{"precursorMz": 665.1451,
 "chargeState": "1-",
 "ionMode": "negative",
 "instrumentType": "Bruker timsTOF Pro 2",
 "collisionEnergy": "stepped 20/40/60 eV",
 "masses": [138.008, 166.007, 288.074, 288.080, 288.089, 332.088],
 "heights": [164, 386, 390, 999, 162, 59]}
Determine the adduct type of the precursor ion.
[2M-H]-
Theoretical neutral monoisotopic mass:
333.0768
Q: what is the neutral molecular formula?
C17H16ClNO4
Inferred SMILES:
COCc1ccc(C(=O)NC(C(=O)O)c2ccc(Cl)cc2)cc1
